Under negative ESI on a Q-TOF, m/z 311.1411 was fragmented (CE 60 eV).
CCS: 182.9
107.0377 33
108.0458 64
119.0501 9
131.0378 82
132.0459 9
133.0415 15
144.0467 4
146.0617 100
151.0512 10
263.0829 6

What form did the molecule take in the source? [M-H]-. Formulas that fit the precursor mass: C11H26ClN4O2P (+0.6 ppm), C18H20N2O3 (+3.2 ppm), C16H17FN6 (-4.8 ppm), C10H25ClN6OS (-4.9 ppm), C18H23ClF2 (+8.8 ppm); 37 CHNOPSFCl formulas within 10 ppm. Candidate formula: C18H20N2O3. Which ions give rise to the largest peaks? 263.0829 C16H11N2O2-; 151.0512 C7H7N2O2-; 146.0617 C9H8NO-; 144.0467 C9H6NO-; 133.0415 C7H5N2O-; 119.0501 C8H7O-; 108.0458 C6H6NO-; 107.0377 C6H5NO-. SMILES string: CCOc1ccc2c(c1)CN(C(=O)c1c[nH]c(C)cc1=O)CC2.
